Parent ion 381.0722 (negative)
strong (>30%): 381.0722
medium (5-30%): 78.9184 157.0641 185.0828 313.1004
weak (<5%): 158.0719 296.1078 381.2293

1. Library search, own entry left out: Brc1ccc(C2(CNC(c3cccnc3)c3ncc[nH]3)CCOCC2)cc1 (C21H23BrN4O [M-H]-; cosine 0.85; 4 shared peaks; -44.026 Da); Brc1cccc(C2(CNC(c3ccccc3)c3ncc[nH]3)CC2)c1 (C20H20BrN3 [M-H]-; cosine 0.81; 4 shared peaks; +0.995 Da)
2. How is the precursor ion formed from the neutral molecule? [M-H]-
3. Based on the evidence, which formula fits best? C19H19BrN4
4. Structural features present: secondary amine, benzene ring, pyridine, imidazole, aryl bromide
5. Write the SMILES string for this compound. C1(CNC(c2cccnc2)c2ncc[nH]2)(c2cccc(Br)c2)CC1
6. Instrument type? Orbitrap ID-X
7. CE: 20% (normalized)
